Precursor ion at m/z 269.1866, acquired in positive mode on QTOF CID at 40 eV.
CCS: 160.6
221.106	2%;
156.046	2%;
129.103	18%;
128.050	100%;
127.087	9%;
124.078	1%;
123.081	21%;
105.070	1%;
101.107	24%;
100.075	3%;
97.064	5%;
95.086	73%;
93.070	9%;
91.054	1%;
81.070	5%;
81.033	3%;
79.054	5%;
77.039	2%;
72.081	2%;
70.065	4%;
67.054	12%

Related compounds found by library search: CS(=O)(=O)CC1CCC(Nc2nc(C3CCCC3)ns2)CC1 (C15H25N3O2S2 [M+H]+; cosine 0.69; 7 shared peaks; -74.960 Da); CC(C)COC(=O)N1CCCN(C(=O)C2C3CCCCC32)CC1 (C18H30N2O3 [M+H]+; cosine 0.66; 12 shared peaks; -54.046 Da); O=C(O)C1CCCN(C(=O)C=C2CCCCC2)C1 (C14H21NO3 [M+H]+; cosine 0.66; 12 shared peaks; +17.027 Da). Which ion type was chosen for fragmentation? [M+H]+. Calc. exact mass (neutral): 268.1787. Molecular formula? C14H24N2O3. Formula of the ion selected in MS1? C14H25N2O3+. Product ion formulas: 129.103 C6H13N2O+, 127.087 C6H11N2O+, 123.081 C8H11O+, 101.107 C5H13N2+, 97.064 C6H9O+, 95.086 C7H11+, 93.070 C7H9+, 67.054 C5H7+. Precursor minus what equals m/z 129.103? C8H12O2. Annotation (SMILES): CN1CCCN(C(=O)C(O)C2CCCCC2)CC1=O.
